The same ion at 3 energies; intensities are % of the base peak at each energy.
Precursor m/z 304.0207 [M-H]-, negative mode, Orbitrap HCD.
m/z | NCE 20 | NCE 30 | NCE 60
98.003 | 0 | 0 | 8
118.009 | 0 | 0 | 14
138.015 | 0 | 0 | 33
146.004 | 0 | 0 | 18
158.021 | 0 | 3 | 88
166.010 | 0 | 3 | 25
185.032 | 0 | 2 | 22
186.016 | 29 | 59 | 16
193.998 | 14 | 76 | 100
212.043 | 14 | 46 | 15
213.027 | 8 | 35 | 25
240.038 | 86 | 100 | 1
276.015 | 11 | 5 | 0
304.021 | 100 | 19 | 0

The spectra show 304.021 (C10H6ClF3N5O-) as the strongest signal at low energy, with 193.998 (C7H4ClF3N-) taking its place at high energy.
FORMULA	C10H7ClF3N5O
SMILES	O=C(Cn1cnnn1)Nc1cc(C(F)(F)F)ccc1Cl
NAME	N-[2-chloro-5-(trifluoromethyl)phenyl]-2-(1H-tetraazol-1-yl)acetamide
